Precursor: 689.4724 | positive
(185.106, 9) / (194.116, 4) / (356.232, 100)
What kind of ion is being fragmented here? [2M+Na]+
Mass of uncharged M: 333.2416
From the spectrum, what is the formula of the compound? C19H31N3O2
Exercise: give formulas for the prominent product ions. 356.232 C19H31N3NaO2+, 194.116 C9H17NNaO2+, 185.106 C10H14N2Na+
Compute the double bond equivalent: 6
Enter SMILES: CC(C)CC(CCO)CNC(=O)N1CCN(C)c2ccccc2C1
Instrument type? Bruker timsTOF Pro 2
CE: 60 eV
Collision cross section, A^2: 260.9
